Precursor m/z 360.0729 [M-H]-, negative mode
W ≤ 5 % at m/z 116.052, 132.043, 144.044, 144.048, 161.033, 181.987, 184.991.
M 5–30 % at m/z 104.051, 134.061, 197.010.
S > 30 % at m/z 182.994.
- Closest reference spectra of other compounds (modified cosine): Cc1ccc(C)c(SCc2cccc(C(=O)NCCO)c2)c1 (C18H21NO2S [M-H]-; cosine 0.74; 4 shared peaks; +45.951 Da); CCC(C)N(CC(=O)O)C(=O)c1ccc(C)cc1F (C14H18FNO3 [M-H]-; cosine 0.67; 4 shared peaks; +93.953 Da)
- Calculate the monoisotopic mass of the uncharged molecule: 361.0805
- Best-fit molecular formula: C15H15ClF3N3O2
- Main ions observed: 197.010 C6H5ClF3N2-; 182.994 C5H3ClF3N2-; 134.061 C8H8NO-
- Can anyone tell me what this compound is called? 2-[4-chloro-5-methyl-3-(trifluoromethyl)-1H-pyrazol-1-yl]-N-{[2-(hydroxymethyl)phenyl]methyl}acetamide
- Candidate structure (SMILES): Cc1c(Cl)c(C(F)(F)F)nn1CC(=O)NCc1ccccc1CO
- Instrument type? Bruker timsTOF Pro 2
- Collision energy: 40 eV
- Collision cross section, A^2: 176.9
